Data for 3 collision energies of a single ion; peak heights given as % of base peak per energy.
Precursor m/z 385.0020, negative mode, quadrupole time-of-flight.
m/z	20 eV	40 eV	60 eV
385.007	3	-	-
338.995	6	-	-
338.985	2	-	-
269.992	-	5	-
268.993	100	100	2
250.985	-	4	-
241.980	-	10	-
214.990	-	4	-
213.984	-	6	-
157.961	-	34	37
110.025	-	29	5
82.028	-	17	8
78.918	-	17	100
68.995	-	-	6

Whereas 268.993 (C10H10BrN2O2-) is the most intense fragment under gentle conditions, 78.918 (Br-) prevails under harsh ones.
Adduct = [M+HCOO]-
Fragments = 268.993 C10H10BrN2O2-, 157.961 C5H5BrN-, 110.025 C5H4NO2-, 82.028 C4H4NO-, 78.918 Br-
Formula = C11H12BrF3N2O2
Smiles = Cn1cc(Br)cc1C(=O)N1CCC(O)(C(F)(F)F)C1
